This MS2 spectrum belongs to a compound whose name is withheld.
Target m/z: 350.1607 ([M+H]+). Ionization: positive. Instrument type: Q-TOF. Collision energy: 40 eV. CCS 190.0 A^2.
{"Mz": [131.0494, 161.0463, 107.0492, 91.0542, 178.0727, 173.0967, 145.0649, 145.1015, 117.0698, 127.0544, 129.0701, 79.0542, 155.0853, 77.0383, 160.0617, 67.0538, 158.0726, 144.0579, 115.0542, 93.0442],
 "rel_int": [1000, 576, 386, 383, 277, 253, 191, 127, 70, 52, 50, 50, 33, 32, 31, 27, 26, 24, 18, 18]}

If [M+H]+ is correct, the neutral compound is 350.1607 - 1.0073 = 349.1534 Da.
Only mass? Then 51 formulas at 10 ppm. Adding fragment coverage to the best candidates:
C19H27NOS2 0.0 ppm, 82%
C14H20ClN9 +1.2 ppm, 89%
C19H19N5O2 -1.3 ppm, 99%
C16H20FN5O3 -4.6 ppm, 100%
Result: C19H19N5O2 (-1.3 ppm, RDBE 13). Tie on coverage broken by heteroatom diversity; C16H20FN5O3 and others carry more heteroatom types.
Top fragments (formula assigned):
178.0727 C7H8N5O+, loss of C12H12O
173.0967 C12H13O+, loss of C7H7N5O
161.0463 C7H5N4O+, loss of C12H15NO
145.1015 C11H13+, loss of C8H7N5O2
145.0649 C10H9O+, loss of C9H11N5O
131.0494 C9H7O+, loss of C10H13N5O
117.0698 C9H9+, loss of C10H11N5O2
107.0492 C7H7O+, loss of C12H13N5O
91.0542 C7H7+, loss of C12H13N5O2; benzyl/tropylium
The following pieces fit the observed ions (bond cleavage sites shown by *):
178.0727 *NC(=O)c1nc2nccc(C)n2n1
173.0967 *C1CC2(CCC2)Oc2ccccc21
161.0463 *C(=O)c1nc2nccc(C)n2n1
145.0649 *c1ccccc1OC1(*)CCC1
Answer: C19H19N5O2, Cc1ccnc2nc(C(=O)NC3CC4(CCC4)Oc4ccccc43)nn12
